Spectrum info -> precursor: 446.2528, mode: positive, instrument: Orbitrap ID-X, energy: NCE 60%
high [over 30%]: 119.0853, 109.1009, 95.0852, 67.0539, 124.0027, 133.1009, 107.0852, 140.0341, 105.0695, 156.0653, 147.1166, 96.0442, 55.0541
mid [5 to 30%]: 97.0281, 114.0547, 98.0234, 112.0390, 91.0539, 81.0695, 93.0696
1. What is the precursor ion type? [M+H]+
2. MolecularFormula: C25H35NO6
3. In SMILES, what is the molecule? C12C=CC(C(C)=CC)C(C(O)=C3C(=O)NC(CC(C)(O)C(=O)O)C3=O)C1C(C)CC(C)C2
